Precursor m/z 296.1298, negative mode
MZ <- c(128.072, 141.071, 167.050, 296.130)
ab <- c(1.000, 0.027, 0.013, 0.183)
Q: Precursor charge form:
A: [M-H]-
Q: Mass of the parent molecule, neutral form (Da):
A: 297.1365
Q: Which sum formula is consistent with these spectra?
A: C18H19NO3
Q: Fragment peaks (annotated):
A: 128.072 C6H10NO2-
Q: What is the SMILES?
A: CC1(C(=O)O)CCN(C(=O)Cc2cccc3ccccc23)C1
Q: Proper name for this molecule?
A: 3-methyl-1-[2-(naphthalen-1-yl)acetyl]pyrrolidine-3-carboxylic acid
Q: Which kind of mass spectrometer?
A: Bruker timsTOF Pro 2
Q: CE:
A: 20 eV
Q: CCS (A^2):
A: 175.6
